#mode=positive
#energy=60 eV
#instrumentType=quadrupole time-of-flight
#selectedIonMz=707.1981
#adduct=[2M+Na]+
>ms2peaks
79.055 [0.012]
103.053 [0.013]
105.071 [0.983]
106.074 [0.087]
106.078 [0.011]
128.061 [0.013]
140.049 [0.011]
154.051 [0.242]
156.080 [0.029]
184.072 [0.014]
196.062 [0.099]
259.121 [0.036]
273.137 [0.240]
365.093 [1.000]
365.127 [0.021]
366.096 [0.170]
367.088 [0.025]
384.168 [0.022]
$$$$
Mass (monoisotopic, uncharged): 342.1038. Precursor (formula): C36H36N4NaO6S2+. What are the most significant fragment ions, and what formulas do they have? 105.071 C8H9+. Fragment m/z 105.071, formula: C8H9+. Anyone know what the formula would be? C18H18N2O3S. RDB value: 11. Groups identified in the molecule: sulfone; benzene ring. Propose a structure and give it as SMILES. Cc1cccc(CS(=O)(=O)Cc2nc(-c3cccc(C)c3)no2)c1.
